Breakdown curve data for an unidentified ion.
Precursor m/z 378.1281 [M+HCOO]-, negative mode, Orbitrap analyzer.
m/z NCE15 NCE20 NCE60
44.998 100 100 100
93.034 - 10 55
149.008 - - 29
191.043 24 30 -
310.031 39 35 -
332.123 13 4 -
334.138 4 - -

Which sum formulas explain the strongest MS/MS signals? 332.123 C14H17F3N3O3-, 93.034 C6H5O-. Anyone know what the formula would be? C14H18F3N3O3. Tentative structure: CC(C(=O)NCC1CCOCC1)n1nc(C(F)(F)F)ccc1=O.
